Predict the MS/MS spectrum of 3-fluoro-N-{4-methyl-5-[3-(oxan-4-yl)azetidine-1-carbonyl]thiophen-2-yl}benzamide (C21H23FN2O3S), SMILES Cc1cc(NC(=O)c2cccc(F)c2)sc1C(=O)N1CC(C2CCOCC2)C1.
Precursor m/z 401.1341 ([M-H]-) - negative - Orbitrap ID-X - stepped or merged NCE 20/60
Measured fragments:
Product m/z: 401.134 41.998 289.045 246.039
INTENSITY: 100.0 41.4 3.3 2.5
